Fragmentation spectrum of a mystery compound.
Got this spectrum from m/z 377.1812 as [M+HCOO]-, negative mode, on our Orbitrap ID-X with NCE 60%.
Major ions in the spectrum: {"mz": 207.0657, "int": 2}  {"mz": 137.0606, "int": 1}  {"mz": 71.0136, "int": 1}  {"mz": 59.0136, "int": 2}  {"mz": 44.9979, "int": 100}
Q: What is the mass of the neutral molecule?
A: 332.1835
Q: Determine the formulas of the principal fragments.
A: 44.9979 CHO2-
Q: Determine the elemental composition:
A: C16H28O7
Q: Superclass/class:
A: Organic oxygen compounds / Organooxygen compounds
Q: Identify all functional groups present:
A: alcohol, glycoside
Q: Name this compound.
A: (1R,4S,6R)-1,3,3-Trimethyl-2-oxabicyclo[2.2.2]oct-6-yl beta-D-glucopyranoside
Q: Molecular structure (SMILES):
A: CC1(C)OC2(C)CCC1CC2OC1OC(CO)C(O)C(O)C1O
Q: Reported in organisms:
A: Atractylodes lancea, Atractylodes japonica, Salvia officinalis, Salvia bucharica
